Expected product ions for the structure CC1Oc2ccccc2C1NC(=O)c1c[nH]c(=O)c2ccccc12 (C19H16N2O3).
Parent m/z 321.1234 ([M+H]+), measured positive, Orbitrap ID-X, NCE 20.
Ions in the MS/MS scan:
<pre>
mz[133.065]=42 [C9H9O+]
mz[146.060]=2 [C9H8NO+]
mz[172.039]=10 [C10H6NO2+]
mz[189.066]=100 [C10H9N2O2+]
mz[321.123]=25 [C19H17N2O3+]
</pre>
